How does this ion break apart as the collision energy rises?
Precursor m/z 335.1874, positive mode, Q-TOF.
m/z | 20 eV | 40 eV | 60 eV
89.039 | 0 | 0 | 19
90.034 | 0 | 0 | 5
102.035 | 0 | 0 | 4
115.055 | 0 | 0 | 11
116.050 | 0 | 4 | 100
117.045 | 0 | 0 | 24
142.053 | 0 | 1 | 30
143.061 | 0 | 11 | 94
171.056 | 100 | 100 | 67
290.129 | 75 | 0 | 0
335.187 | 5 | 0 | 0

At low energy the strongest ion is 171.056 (C10H7N2O+), but at high energy 116.050 (C8H6N+) outgrows it.
adduct	[M+H]+
formula	C20H22N4O
smiles	CN(C)C(CNC(=O)c1ccc(-n2cccn2)cc1)c1ccccc1
